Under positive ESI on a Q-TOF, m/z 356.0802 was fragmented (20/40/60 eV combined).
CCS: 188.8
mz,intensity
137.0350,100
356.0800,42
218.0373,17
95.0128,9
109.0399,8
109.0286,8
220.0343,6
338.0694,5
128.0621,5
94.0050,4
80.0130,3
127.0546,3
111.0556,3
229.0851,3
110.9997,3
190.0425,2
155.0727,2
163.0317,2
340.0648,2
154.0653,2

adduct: [M+H]+
formula: C18H14ClN3O3
groups: amide, benzene ring, aryl chloride
smiles: c1cc(NC(=O)c2ccc(=O)n(C)n2)ccc1Oc1ccccc1Cl
